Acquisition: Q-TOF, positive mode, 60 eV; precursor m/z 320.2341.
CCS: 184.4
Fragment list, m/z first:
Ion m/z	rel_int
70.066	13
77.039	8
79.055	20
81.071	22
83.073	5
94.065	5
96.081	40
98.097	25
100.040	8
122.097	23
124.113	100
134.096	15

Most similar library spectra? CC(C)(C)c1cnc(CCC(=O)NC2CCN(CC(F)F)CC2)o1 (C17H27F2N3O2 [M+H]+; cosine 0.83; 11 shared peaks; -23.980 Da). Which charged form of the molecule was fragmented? [M+H]+. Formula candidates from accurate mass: C11H29N9S (+0.5 ppm), C18H29N3O2 (+2.7 ppm), C17H34ClNO2 (-3.1 ppm), C23H29N (-10.0 ppm); 10 CHNOPSFCl formulas within 10 ppm. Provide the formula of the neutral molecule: C18H29N3O2. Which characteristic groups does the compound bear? amide, tertiary amine, piperidine, pyrrolidine. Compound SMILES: CC(C)(C)c1cnc(CCC(=O)NC2CCN3CCCC3C2)o1.
